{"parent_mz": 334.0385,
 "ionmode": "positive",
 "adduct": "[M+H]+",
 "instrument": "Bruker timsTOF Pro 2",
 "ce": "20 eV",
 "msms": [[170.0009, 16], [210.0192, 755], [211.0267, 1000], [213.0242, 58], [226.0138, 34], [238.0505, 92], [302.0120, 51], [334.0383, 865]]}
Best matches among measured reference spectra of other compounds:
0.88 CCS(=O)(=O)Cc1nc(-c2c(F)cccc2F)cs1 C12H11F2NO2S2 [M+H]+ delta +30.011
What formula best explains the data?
C13H13F2NO3S2
Structure, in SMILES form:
COCCS(=O)(=O)Cc1nc(-c2c(F)cccc2F)cs1
